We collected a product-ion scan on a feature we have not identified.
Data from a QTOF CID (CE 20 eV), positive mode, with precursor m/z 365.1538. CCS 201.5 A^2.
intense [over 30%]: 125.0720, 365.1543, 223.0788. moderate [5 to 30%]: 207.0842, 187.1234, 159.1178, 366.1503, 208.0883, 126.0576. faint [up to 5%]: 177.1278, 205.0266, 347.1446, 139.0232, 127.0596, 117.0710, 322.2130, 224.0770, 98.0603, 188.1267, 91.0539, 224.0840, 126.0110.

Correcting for [M+H]+, the parent compound comes out at 365.1538 - 1.0073 = 364.1465 Da.
formula_candidates=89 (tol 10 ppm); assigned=C18H24N2O4S; error=+2.3 ppm; rdbe=8
So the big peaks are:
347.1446 C18H23N2O3S+, loss of water (H2O)
223.0788 C12H15O2S+, loss of C6H10N2O2
207.0842 C12H15OS+, loss of C6H10N2O3
159.1178 C12H15+, loss of C6H10N2O4S
125.0720 C6H9N2O+, loss of C12H16O3S
Candidate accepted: C1CCCC(c2ccc(S(=O)(=O)NCCN3C(=O)CCC3=O)cc2)C1, C18H24N2O4S.
